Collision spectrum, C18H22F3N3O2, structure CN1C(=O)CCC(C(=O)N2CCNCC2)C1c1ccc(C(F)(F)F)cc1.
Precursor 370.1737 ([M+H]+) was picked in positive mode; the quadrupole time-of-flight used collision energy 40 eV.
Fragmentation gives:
High, > 30 %: m/z 188.0690 [C9H9F3N+]
Mid, 5–30 %: m/z 243.1110 [C12H14F3N2+]; 185.0578 [C10H8F3+]; 183.1139 [C9H15N2O2+]; 155.1184 [C8H15N2O+]; 113.0719 [C5H9N2O+]
Low, ≤ 5 %: m/z 256.0956 [C13H13F3NO+]; 253.0474 [C13H8F3O2+]; 225.0528 [C12H8F3O+]; 211.0373 [C11H6F3O+]; 85.0764 [C4H9N2+]
